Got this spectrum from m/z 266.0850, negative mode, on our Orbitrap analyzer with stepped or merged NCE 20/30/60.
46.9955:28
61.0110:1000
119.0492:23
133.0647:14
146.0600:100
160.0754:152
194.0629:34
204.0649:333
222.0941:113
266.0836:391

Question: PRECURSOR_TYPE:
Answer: [M-H]-
Question: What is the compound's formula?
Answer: C13H17NO3S
Question: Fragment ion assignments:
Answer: 222.0941 C12H16NOS-, 204.0649 C11H10NO3-, 194.0629 C10H12NOS-, 160.0754 C10H10NO-, 146.0600 C9H8NO-, 61.0110 C2H5S-
Question: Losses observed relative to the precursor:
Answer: CO2 (carbon dioxide) to 222.0941
Question: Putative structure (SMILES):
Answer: CCSCCC(NC(=O)c1ccccc1)C(=O)O
